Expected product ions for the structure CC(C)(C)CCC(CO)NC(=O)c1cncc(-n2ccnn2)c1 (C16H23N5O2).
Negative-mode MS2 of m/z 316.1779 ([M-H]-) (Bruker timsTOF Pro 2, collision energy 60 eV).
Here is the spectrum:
m/z 117.0458[1.00] 115.0305[0.47] 142.0418[0.17] 90.0334[0.09] 68.0258[0.08] 91.0314[0.07] 186.0668[0.06] 76.0183[0.06].
CCS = 184.9
